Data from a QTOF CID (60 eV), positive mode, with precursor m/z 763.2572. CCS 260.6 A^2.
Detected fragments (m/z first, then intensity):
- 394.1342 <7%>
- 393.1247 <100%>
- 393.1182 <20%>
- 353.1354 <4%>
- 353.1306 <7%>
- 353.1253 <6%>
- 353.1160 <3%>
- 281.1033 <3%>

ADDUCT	[2M+Na]+
FORMULA	C20H19FN2O4
PRECURSOR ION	C40H38F2N4NaO8+
SMILES	O=C(c1cc(N2CCCC2=O)ccc1F)N(C)Cc1ccc(C(=O)O)cc1
